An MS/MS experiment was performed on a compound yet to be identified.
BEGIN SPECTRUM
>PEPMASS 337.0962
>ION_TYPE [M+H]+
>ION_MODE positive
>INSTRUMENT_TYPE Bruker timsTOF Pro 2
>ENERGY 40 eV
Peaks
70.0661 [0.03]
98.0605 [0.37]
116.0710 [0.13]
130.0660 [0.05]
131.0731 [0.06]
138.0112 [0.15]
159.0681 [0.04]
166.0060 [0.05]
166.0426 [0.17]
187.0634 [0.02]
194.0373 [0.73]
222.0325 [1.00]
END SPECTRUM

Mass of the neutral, [M+H]+ basis: 337.0962 - 1.0073 = 336.0889 Da
Mass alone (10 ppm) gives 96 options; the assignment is C16H17ClN2O4, error +3.7 ppm, RDBE 9.
Explaining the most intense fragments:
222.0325 C11H9ClNO2+, loss of C5H9NO2
194.0373 C10H9ClNO+, loss of C6H9NO3
166.0426 C9H9ClN+, loss of C7H9NO4
138.0112 C7H5ClN+, loss of C9H13NO4
131.0731 C9H9N+, loss of C7H9ClNO4
116.0710 C5H10NO2+, loss of C11H8ClNO2
98.0605 C5H8NO+, loss of C11H10ClNO3
Likely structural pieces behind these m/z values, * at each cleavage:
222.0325 *C(=O)C1CCN(c2ccc(Cl)cc2)C1=O
194.0373 *C1CCN(c2ccc(Cl)cc2)C1=O
138.0112 *CN(*)c1ccc(Cl)cc1
116.0710 *N1CCC(C(=O)O)C1
Structure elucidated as O=C(O)C1CCN(C(=O)C2CCN(c3ccc(Cl)cc3)C2=O)C1; its formula is C16H17ClN2O4.
